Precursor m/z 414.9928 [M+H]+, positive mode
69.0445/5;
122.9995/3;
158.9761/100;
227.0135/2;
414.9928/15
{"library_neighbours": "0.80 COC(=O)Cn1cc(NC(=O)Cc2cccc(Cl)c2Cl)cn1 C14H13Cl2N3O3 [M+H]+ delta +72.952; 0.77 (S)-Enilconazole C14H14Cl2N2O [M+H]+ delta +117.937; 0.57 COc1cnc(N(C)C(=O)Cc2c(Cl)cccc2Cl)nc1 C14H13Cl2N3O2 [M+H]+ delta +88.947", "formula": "C18H14Cl4N2O", "rdbe": "11", "class": "Benzylethers", "groups": "benzene ring; imidazole; aryl chloride", "name": "Miconazole", "smiles": "Clc1ccc(COC(Cn2ccnc2)c2ccc(Cl)cc2Cl)c(Cl)c1", "instrument": "Orbitrap ID-X", "collision_energy": "merged NCE 20/45/60"}
